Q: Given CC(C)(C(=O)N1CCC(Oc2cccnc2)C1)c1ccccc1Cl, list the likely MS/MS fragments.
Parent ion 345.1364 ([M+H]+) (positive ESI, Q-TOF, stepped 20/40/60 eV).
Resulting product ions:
Mass | 96.045 | 110.097 | 125.016 | 153.047 | 250.100 | 345.138
height | 54 | 5 | 72 | 32 | 31 | 100
ion | C5H6NO+ | C7H12N+ | C7H6Cl+ | C9H10Cl+ | C14H17ClNO+ | C19H22ClN2O2+
